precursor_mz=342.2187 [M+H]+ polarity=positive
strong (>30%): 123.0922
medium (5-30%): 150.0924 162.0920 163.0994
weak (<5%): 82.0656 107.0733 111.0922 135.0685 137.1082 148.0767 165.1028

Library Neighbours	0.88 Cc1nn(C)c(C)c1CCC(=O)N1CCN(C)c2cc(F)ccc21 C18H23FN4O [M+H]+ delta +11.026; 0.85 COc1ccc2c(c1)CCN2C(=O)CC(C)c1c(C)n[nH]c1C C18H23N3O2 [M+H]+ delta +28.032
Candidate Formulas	C20H27N3O2 (+3.2 ppm), C16H33ClFNO3 (-5.5 ppm), C13H24FN9O (+7.7 ppm); 27 CHNOPSFCl formulas within 10 ppm
Formula	C20H27N3O2
Smiles	COc1ccc(C)c2c1N(C(=O)CCc1c(C)nn(C)c1C)CCC2
Name	1-(8-methoxy-5-methyl-1,2,3,4-tetrahydroquinolin-1-yl)-3-(1,3,5-trimethyl-1H-pyrazol-4-yl)propan-1-one
Instrument	Bruker timsTOF Pro 2
Collision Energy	60 eV
Ccs	184.9
